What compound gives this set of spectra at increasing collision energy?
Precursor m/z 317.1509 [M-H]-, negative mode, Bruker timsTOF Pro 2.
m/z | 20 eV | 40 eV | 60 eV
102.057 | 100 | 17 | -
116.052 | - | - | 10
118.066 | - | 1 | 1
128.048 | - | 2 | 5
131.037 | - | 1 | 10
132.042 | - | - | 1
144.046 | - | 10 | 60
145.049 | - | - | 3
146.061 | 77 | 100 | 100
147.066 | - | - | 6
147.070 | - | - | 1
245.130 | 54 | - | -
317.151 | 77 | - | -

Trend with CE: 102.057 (C4H8NO2-) dominant early, 146.061 (C9H8NO-) dominant late.
Question: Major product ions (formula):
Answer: 245.130 C14H17N2O2-; 146.061 C9H8NO-; 144.046 C9H6NO-; 116.052 C8H6N-; 102.057 C4H8NO2-
Question: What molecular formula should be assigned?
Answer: C17H22N2O4
Question: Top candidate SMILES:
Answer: CN(CCC(=O)O)C(=O)CCCN1C(=O)CCc2ccccc21
